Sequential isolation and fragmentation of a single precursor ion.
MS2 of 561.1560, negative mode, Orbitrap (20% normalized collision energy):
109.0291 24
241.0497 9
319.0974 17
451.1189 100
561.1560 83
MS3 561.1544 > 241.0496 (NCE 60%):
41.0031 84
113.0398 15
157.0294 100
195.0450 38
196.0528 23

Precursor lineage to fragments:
C34H25O8- -(C20H16O4)-> C14H9O4-
Name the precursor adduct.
[M-H]-
Provide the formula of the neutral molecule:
C34H26O8
Q: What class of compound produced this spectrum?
2-arylbenzofuran flavonoids
Q: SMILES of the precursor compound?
CC1=CC2c3c(O)cc(-c4cc5ccc(O)cc5o4)cc3OC3(c4ccc(O)cc4O)Oc4cc(O)ccc4C(C1)C23
Chemical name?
Albanol A
Commonly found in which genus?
Morus
